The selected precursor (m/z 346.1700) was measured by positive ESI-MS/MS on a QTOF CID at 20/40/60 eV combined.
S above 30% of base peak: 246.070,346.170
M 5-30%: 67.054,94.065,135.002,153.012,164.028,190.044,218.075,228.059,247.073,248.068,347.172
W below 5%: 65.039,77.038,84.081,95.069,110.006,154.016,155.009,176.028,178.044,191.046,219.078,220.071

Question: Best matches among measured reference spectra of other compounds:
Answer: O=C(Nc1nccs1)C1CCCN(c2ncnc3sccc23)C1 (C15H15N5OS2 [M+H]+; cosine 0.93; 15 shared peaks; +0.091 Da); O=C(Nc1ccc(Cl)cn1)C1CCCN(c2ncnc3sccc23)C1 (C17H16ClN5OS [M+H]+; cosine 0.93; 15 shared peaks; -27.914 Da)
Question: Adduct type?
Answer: [M+H]+
Question: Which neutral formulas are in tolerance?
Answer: C17H23N5OS (+1.1 ppm), C9H22ClF2N9O (+6.8 ppm), C12H29FN3O3PS (-7.0 ppm); 46 CHNOPSFCl formulas within 10 ppm
Question: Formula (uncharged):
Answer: C17H23N5OS
Question: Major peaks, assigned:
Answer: 246.070 C12H12N3OS+; 218.075 C11H12N3S+; 94.065 C6H8N+
Question: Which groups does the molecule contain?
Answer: amide; primary amine; piperidine; thiophene; pyrimidine
Question: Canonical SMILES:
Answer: NC1CCN(C(=O)C2CCCN(c3ncnc4sccc34)C2)CC1
